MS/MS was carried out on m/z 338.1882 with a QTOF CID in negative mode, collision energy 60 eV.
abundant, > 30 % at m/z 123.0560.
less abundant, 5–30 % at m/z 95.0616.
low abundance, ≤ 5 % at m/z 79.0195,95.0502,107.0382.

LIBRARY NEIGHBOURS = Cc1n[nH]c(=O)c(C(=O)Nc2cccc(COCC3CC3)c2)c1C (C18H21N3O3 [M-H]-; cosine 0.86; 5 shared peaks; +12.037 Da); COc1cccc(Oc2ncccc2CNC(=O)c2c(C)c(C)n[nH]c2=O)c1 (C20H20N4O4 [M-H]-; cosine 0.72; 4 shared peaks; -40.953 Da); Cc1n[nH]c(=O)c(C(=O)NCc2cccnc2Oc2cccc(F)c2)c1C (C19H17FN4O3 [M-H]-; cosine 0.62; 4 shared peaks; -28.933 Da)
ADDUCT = [M-H]-
NEUTRAL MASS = 339.1947
CANDIDATE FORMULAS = C20H25N3O2 (+2.4 ppm), C15H26ClN7 (+4.9 ppm), C12H30ClN7S (-5.1 ppm), C13H22FN9O (+6.9 ppm), C25H25N (-9.5 ppm); 29 CHNOPSFCl formulas within 10 ppm
FORMULA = C20H25N3O2
GROUPS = amide; benzene ring
SMILES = Cc1n[nH]c(=O)c(C(=O)NC2CCCc3ccc(C(C)C)cc32)c1C
